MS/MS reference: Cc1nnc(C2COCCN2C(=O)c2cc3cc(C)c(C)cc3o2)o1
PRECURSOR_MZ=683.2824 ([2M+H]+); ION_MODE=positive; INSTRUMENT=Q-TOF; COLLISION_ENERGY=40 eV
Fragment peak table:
intense (>30%)	173.061 [C11H9O2+], 258.113 [C15H16NO3+], 342.146 [C18H20N3O4+]
moderate (5-30%)	257.093
faint (<5%)	168.077 [C7H10N3O2+], 196.072 [C8H10N3O3+]
Collision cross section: 253.3
